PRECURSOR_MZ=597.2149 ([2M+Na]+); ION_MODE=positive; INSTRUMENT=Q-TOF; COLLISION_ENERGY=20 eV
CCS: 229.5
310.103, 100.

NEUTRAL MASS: 287.1133
FORMULA: C14H16F3NO2
